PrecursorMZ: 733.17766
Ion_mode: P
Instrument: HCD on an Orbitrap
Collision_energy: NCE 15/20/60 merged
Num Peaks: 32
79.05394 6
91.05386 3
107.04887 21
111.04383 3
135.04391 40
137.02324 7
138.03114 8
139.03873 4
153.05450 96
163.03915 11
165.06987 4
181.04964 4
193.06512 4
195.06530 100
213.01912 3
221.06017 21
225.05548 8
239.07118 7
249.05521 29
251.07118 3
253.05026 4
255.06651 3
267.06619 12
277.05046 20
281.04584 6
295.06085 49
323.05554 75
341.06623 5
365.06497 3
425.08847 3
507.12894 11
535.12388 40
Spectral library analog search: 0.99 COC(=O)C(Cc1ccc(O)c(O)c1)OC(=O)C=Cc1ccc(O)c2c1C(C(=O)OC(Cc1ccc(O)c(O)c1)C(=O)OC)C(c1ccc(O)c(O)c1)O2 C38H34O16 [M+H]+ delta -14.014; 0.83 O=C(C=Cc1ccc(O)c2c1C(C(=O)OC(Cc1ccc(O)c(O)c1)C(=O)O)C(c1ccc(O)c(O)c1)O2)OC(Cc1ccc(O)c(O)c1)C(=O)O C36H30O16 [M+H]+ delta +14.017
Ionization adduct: [M+H]+
Write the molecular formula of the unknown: C37H32O16
MS2 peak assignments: 323.05554 C18H11O6+; 295.06085 C17H11O5+; 195.06530 C10H11O4+; 153.05450 C8H9O3+; 135.04391 C8H7O2+
Substructure-indicative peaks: 107.04887 = hydroxybenzyl
Identify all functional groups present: carboxylic acid, ester, phenol, methoxy, benzene ring
Write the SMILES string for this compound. COC(=O)C(Cc1ccc(O)c(O)c1)OC(=O)C=Cc1ccc(O)c2c1C(C(=O)OC(Cc1ccc(O)c(O)c1)C(=O)O)C(c1ccc(O)c(O)c1)O2
Molecule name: 9'-Methyl lithospermate B
